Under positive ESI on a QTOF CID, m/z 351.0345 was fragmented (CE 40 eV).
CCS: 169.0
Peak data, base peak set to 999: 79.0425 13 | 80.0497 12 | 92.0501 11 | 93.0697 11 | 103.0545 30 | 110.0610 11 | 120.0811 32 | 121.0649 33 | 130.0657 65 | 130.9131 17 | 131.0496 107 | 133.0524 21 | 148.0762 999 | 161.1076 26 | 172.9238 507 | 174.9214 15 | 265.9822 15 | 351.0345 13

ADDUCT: [M+H]+
NEUTRAL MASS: 350.0266
PRECURSOR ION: C15H16BrN2O3+
FRAGMENTS: 172.9238 C5H2BrO2+, 148.0762 C9H10NO+, 131.0496 C9H7O+, 130.0657 C9H8N+, 121.0649 C8H9O+
FORMULA: C15H15BrN2O3
RDBE: 9
GROUPS: amide; pyridine; furan; aryl bromide
SMILES: CN(C(=O)c1ccoc1Br)C1CCOC1c1cccnc1
